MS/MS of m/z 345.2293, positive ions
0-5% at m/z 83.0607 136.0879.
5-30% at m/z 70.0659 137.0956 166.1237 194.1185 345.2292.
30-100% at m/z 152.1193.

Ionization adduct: [M+H]+. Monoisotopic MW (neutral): 344.2212. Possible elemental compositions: C12H28N10S (+0.3 ppm), C19H28N4O2 (+2.3 ppm), C13H30F2N4O4 (-4.3 ppm), C16H29F5N2 (-8.9 ppm); 22 CHNOPSFCl formulas within 10 ppm. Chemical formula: C19H28N4O2. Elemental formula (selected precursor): C19H29N4O2+. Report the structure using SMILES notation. Cc1cc(NC(=O)C2CCCN2C(=O)C2CCCC2)nc(C(C)C)n1. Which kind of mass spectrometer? Bruker timsTOF Pro 2. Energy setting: 20/40/60 eV combined. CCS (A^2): 191.7.
